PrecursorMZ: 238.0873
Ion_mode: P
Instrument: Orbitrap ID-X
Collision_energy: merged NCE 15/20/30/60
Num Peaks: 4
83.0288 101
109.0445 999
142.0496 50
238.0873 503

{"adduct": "[M+H]+", "candidate_formulas": "C12H12FNO3 (-0.4 ppm), C10H14F3NS (+0.5 ppm), C7H13ClFN5O (+3.2 ppm); 7 CHNOPSFCl formulas within 5 ppm", "formula": "C12H12FNO3", "fragments": "142.0496 C6H8NO3+; 109.0445 C7H6F+", "smiles": "O=C(O)C1CC(=O)N(Cc2cccc(F)c2)C1"}
